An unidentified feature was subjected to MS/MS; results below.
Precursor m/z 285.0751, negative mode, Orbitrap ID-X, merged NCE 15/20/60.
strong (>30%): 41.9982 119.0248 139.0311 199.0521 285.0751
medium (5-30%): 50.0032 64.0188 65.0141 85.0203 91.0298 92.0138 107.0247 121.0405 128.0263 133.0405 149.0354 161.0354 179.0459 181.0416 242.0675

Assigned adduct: [M-H]-. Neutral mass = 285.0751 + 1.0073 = 286.0824 Da.
Elemental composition C9H11FN6O4 (-0.7 ppm, RDBE 7), picked from 22 formulas within 5 ppm.
The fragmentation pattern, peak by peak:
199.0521 C8H8FN2O3-, loss of CH2N4O
181.0416 C8H6FN2O2-, loss of CH4N4O2
139.0311 C6H4FN2O-, loss of C3H6N4O3
128.0263 C4H3FN3O-, loss of C5H7N3O3
107.0247 C5H3N2O-, loss of C4H7FN4O3
85.0203 C3H2FN2-, loss of C6H8N4O4
65.0141 C3HN2-, loss of C6H9FN4O4
41.9982 CNO-, loss of C8H10FN5O3; cyanate
Candidate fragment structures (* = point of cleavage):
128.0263 *n1cc(F)c(N)nc1=O
All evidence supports C9H11FN6O4 with the connectivity [N-]=[N+]=NC1C(CO)OC(n2cc(F)c(N)nc2=O)C1O.
Caveat: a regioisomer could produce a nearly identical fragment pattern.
